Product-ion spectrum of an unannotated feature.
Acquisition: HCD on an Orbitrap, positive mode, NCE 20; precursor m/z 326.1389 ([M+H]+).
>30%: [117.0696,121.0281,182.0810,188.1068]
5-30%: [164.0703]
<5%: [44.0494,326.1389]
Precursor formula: C19H20NO4+. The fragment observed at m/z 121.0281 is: C7H5O2+. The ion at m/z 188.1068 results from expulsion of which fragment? C7H6O3. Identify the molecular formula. C19H19NO4. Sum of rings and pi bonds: 11. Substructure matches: carboxylic acid; amide; benzene ring. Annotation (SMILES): O=C(O)c1ccc(OCCNC(=O)C2CCc3ccccc32)cc1. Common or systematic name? 4-{2-[(2,3-dihydro-1H-inden-1-yl)formamido]ethoxy}benzoic acid.
